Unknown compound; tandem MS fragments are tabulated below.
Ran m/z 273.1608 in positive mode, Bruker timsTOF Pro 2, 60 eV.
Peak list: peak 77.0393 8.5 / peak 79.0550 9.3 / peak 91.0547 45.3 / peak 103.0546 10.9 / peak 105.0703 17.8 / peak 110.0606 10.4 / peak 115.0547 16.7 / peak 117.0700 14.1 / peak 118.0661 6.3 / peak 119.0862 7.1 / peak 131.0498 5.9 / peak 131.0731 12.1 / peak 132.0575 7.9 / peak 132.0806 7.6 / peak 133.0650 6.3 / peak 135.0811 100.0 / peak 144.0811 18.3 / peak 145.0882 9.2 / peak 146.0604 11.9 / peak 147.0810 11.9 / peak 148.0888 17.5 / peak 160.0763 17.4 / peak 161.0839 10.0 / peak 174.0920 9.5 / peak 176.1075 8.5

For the [M+H]+ case the neutral comes to 273.1608 - 1.0073 = 272.1535 Da.
At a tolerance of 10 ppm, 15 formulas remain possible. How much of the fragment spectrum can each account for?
C7H22FN6O2P +3.4 ppm, 74%
C16H20N2O2 +3.8 ppm, 98%
C11H21ClN6 +7.0 ppm, 72%
C9H17FN8O +9.5 ppm, 91%
Note: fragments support C16H20N2O2 best. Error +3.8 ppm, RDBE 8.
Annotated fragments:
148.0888 C10H12O+, loss of C6H9N2O
144.0811 C10H10N+, loss of C6H11NO2
135.0811 C9H11O+, loss of C7H10N2O
105.0703 C8H9+, loss of C8H12N2O2
91.0547 C7H7+, loss of C9H14N2O2; benzyl/tropylium
Formula C16H20N2O2 - structure COc1ccc2c(c1)CN(Cc1nc(C)c(C)o1)CC2.
